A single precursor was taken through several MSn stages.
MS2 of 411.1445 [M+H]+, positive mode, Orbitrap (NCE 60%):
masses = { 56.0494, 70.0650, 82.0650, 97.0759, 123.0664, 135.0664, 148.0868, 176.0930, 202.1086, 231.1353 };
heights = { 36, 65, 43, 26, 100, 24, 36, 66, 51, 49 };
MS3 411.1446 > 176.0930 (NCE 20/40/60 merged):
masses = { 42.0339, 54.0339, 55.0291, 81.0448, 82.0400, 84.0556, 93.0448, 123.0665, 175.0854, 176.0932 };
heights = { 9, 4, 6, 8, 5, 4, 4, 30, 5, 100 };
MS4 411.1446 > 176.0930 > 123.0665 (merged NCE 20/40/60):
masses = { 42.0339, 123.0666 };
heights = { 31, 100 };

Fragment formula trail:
C19H20ClN8O+ -(C11H10ClN3O)-> C8H10N5+ -(C3H3N)-> C5H7N4+
1. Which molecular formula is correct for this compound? C19H19ClN8O
2. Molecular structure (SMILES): Clc1ccc2nc(CN3CCN(c4cncc5nc(C)nn45)CC3)[nH]c(=O)c2c1
